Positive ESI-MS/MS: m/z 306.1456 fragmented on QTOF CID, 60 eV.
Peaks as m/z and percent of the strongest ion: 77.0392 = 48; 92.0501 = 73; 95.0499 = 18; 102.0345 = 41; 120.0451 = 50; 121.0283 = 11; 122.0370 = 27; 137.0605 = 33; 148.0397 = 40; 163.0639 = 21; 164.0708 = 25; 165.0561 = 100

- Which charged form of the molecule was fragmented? [M+H]+
- Neutral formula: C15H19N3O4
- Putative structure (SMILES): CCCCC(=O)Nc1nonc1-c1ccc(OC)c(OC)c1
